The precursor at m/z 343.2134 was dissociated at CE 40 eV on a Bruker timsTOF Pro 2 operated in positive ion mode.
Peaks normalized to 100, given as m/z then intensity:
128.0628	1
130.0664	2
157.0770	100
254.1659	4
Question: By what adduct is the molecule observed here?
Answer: [M+H]+
Question: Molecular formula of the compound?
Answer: C19H26N4O2
Question: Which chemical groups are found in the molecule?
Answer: carboxylic acid, tertiary amine, benzene ring, pyrazole
Question: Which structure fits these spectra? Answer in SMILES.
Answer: CN(CC(=O)O)C1CCCN(Cc2ccc(-n3cccn3)cc2)CC1
Question: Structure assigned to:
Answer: 2-[methyl(1-{[4-(1H-pyrazol-1-yl)phenyl]methyl}azepan-4-yl)amino]acetic acid
